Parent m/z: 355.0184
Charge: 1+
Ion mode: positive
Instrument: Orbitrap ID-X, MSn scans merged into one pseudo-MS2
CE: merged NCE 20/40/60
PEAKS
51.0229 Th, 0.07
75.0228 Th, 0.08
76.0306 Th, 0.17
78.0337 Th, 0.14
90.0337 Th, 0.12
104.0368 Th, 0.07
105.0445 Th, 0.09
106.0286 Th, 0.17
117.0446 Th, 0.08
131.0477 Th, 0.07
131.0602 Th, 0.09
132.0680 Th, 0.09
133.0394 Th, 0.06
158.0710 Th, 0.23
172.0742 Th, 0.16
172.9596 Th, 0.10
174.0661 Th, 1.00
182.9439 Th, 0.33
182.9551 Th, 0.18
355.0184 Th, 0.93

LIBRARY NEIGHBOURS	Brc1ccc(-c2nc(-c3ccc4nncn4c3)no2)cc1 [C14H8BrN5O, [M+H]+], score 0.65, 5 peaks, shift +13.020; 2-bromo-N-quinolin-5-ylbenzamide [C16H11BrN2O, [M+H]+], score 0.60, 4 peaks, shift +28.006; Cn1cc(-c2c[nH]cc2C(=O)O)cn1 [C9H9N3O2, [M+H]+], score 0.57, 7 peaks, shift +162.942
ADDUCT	[M+H]+
FORMULA	C16H11BrN4O
FRAGMENTS	172.0742 C9H8N4+; 132.0680 C8H8N2+; 131.0602 C8H7N2+; 117.0446 C7H5N2+; 76.0306 C6H4+
SMILES	Cn1cnc2ccc(-c3noc(-c4ccc(Br)cc4)n3)cc21
NAME	6-[5-(4-BROMOPHENYL)-1,2,4-OXADIAZOL-3-YL]-1-METHYL-1H-1,3-BENZODIAZOLE
